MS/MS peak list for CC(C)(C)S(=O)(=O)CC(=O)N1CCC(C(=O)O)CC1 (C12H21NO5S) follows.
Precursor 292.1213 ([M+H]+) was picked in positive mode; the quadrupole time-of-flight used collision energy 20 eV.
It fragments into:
(172.0975,100),(154.0869,56),
(236.0594,34),(218.0488,15),
(130.0868,7),(156.0663,6),
(112.0760,4),(292.1219,4),
(171.0894,3),(128.0716,3)
